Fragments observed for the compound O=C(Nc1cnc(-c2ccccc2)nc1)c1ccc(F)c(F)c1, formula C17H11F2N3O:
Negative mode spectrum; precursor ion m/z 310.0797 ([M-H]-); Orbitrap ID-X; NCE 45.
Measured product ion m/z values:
(41.998 343)
(93.014 52)
(113.020 999)
(180.026 44)
(196.051 677)
(247.067 39)
(272.062 59)
(280.069 27)
(282.084 161)
(290.072 126)
(292.068 70)
(310.079 507)
